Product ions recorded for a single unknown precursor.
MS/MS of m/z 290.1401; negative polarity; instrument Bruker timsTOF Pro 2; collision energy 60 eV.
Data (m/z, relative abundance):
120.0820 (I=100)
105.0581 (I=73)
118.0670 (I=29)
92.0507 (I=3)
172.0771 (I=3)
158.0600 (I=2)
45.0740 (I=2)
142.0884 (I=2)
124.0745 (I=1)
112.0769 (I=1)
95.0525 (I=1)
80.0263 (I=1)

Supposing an [M-H]- ion, M works out to 290.1401 + 1.0073 = 291.1474 Da.
With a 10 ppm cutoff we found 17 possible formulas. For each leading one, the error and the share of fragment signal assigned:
C16H21NO4 +1.1 ppm, 98%
C17H17N5 -3.5 ppm, 98%
C10H22N5O3P +4.6 ppm, 99%
C9H18FN7O3 +6.4 ppm, 99%
Coverage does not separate C16H21NO4 from C10H22N5O3P; the formula is C16H21NO4 (+1.1 ppm, RDBE 7).
Explained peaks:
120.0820 C8H10N-, loss of C8H10O4
118.0670 C8H8N-, loss of C8H12O4
105.0581 C7H7N-, loss of C9H13O4
Which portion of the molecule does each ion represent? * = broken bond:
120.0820 *CCc1cccc(N*)c1
118.0670 *CCc1cccc(N*)c1
105.0581 *Cc1cccc(N*)c1
Correct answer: O=C(CC1CCCCO1)Nc1cccc(CCC(=O)O)c1 with formula C16H21NO4
